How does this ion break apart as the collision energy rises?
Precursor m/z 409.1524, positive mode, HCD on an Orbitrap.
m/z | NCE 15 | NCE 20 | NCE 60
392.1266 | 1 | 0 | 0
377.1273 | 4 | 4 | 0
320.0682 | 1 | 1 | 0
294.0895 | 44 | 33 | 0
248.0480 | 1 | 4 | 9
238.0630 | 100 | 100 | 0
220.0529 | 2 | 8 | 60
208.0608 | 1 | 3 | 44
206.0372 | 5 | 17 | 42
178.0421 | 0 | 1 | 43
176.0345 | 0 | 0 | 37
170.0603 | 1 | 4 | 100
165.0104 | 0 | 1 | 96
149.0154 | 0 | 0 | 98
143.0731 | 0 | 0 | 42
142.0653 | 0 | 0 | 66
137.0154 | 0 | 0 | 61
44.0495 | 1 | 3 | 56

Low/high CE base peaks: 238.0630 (C12H13ClNO2+) / 170.0603 (C11H8NO+).
adduct: [M+H]+
formula: C20H25ClN2O5
smiles: CCOC(=O)C1=C(COCCN)NC(C)=C(C(=O)OC)C1c1ccccc1Cl
name: Levamlodipine
